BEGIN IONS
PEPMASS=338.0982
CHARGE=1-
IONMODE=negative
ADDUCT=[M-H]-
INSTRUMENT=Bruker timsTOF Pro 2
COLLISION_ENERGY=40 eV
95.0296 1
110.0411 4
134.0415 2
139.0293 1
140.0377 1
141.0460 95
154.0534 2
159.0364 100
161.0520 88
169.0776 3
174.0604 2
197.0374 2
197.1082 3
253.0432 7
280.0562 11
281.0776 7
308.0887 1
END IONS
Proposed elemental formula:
C15H18FN3O3S
Suggested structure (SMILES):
C(CO)C1(NS(=O)(=O)c2cnn(-c3ccccc3F)c2)CCC1
So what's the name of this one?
1-(2-fluorophenyl)-N-[1-(2-hydroxyethyl)cyclobutyl]-1H-pyrazole-4-sulfonamide
